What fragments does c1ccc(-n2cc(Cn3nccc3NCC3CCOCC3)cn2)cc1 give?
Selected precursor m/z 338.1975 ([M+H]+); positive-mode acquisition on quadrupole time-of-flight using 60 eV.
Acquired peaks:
strong (>30%): 77.039 [C6H5+] 103.054 104.050 117.058 128.050 [C9H6N+] 130.066 142.053 [C9H6N2+] 157.077 [C10H9N2+]
medium (5-30%): 101.039 140.050 [C10H6N+] 155.061 [C10H7N2+] 156.069 [C10H8N2+]
weak (<5%): 90.046 102.034 116.049
CCS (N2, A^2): 187.2
